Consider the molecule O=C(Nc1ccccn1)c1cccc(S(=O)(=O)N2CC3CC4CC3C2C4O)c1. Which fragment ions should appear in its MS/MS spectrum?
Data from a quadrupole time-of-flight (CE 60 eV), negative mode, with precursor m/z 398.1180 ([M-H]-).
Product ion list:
77.039:10 "C6H5-", 93.035:4 "C6H5O-", 93.046:7 "C5H5N2-", 119.025:12 "C6H3N2O-", 141.002:44 "C6H5O2S-",
195.056:18 "C12H7N2O-", 196.065:30, 197.073:100 "C12H9N2O-", 213.068:6, 261.036:6
